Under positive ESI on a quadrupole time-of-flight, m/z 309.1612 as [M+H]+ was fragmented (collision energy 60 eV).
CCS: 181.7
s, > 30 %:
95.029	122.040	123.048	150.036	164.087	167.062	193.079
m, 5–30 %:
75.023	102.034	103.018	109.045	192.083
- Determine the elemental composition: C16H21FN2O3
- What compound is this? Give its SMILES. COC(=O)CC(C)NC(=O)c1ccc(N2CCCC2)c(F)c1
